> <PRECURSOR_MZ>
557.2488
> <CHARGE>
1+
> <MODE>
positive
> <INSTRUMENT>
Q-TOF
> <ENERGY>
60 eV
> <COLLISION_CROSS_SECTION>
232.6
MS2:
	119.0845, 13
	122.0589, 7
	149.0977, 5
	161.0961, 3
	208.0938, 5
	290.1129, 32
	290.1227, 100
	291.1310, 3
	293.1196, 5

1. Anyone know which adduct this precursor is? [2M+Na]+
2. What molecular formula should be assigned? C14H21NO2S
3. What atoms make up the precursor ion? C28H42N2NaO4S2+
4. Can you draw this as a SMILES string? CC(C)N(C(=O)CSc1ccc(O)cc1)C(C)C
